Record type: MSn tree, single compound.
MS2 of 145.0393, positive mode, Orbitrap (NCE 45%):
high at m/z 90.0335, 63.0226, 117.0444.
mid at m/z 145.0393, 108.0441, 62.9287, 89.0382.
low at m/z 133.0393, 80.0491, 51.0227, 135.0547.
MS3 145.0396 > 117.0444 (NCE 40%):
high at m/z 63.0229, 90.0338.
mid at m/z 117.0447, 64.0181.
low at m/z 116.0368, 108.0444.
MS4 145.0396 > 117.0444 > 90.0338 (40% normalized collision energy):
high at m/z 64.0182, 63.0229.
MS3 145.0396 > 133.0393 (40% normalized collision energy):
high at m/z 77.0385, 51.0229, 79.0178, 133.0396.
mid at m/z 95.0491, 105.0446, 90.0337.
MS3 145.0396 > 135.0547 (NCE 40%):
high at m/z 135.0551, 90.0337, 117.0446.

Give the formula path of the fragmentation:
C8H5N2O+ -(CO)-> C7H5N2+ -(CHN)-> C6H4N+
C8H5N2O+ -(C)-> C7H5N2O+
Adduct: [M+H-H2O]+
Formula: C8H6N2O2
Smiles: n12ncccc1ccc2C(=O)O
